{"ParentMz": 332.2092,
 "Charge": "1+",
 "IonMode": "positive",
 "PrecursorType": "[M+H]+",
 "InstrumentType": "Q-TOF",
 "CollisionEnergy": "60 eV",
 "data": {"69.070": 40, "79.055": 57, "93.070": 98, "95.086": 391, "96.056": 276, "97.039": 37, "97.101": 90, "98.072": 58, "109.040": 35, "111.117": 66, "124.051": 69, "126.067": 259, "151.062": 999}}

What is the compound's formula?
C17H25N5O2
Write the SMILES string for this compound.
CC1CCCCC1CC(=O)N(C)Cc1nnc2c(=O)n(C)ccn12
